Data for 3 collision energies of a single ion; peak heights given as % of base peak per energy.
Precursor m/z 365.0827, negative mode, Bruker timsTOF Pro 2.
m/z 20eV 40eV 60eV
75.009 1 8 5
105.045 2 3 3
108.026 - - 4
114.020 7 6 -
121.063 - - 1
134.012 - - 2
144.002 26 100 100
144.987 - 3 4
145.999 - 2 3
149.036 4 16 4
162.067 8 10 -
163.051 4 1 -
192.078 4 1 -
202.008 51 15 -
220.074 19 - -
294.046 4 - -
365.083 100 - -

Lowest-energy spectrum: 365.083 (C16H15ClFN4O3-) on top. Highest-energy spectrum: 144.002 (C6H4ClFN-) on top.
adduct: [M-H]-
fragments: 220.074 C10H10N3O3-; 202.008 C8H6ClFNO2-; 149.036 C7H5N2O2-; 144.002 C6H4ClFN-
formula: C16H16ClFN4O3
smiles: CN1C(=O)COC(C(=O)Nc2cccc(F)c2Cl)C1c1cnn(C)c1
